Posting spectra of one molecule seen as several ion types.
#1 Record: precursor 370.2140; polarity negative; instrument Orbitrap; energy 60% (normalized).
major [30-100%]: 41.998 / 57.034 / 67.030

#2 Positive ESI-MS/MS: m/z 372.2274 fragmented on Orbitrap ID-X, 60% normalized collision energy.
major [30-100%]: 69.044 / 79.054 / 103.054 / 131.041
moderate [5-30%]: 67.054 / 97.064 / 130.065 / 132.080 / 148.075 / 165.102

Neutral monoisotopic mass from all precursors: 371.2213 from 370.2140 as [M-H]-, 371.2201 from 372.2274 as [M+H]+.
1. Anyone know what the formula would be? C21H29N3O3
2. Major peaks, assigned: from the [M-H]- precursor, 67.030 C3H3N2-; 57.034 C3H5O-; 41.998 CNO-
3. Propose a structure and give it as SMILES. CC(C)OCc1ccccc1CC(=O)NC1CC(Cn2cccn2)CC1O
